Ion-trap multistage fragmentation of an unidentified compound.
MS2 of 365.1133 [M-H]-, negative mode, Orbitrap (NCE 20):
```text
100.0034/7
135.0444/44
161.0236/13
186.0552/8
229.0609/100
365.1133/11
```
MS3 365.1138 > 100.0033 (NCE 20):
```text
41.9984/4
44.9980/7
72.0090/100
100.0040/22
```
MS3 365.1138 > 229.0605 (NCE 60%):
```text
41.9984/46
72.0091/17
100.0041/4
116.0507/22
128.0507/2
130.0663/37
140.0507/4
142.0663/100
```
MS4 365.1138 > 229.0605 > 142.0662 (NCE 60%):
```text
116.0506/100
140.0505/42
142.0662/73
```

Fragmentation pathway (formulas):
C20H17N2O5- -(C17H15NO2)-> C3H2NO3-
C20H17N2O5- -(C8H8O2)-> C12H9N2O3- -(C2HNO3)-> C10H8N-
{"formula": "C20H18N2O5", "smiles": "O=C(C=Cc1ccc(O)c(O)c1)NC(Cc1c[nH]c2ccccc12)C(=O)O", "name": "N-Caffeoyltryptophan"}
